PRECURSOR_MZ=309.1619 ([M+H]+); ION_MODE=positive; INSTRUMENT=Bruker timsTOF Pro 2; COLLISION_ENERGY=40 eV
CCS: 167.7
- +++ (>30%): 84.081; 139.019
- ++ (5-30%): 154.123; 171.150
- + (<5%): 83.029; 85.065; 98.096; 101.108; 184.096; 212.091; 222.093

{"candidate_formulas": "C14H26FO4P (-2.1 ppm), C16H21FN2O3 (+3.3 ppm), C13H26Cl2N4 (+3.8 ppm), C11H19F3N6O (-8.5 ppm); 30 CHNOPSFCl formulas within 10 ppm", "formula": "C16H21FN2O3", "fragments": "222.093 C12H13FNO2+; 171.150 C9H19N2O+; 154.123 C9H16NO+; 139.019 C7H4FO2+; 84.081 C5H10N+; 83.029 C5H4F+", "groups": "amide, phenol, benzene ring, piperidine, aryl fluoride", "smiles": "CC(C)C(=O)NC1CCCN(C(=O)c2c(O)cccc2F)C1"}
